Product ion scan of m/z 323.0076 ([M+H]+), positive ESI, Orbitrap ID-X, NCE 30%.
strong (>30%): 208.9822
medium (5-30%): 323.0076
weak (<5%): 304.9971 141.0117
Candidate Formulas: C14H11ClN2OS2 (+0.6 ppm), C15H6F3O3P (-1.1 ppm), C7H8ClF4N4O2P (-2.0 ppm), C10H12FN2O3PS2 (-2.4 ppm); 48 CHNOPSFCl formulas within 5 ppm
Formula: C14H11ClN2OS2
Fragments: 208.9822 C10H6ClOS+
Smiles: Cc1ccc2c(Cl)c(C(=O)Nc3nc(C)cs3)sc2c1
